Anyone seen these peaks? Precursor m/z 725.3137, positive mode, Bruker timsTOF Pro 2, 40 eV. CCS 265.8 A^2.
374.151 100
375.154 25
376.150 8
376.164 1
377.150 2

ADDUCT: [2M+Na]+
FORMULA: C17H25N3O3S
PRECURSOR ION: C34H50N6NaO6S2+
